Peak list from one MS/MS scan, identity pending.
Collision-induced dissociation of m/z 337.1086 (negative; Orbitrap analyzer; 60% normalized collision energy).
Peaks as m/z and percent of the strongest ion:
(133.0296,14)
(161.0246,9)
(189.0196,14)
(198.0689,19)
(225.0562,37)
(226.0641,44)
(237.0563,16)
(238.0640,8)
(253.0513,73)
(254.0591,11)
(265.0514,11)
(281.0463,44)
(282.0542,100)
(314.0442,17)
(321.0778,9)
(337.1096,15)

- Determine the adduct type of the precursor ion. [M-H]-
- Mass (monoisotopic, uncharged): 338.1154
- Deduce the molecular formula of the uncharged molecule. C20H18O5
- Chemical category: Phenylpropanoids and polyketides / Isoflavonoids
- Functional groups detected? phenol, benzene ring, prenyl
- What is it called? Lupiwighteone
- Predicted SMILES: CC(C)=CCc1c(O)cc(O)c2c(=O)c(-c3ccc(O)cc3)coc12
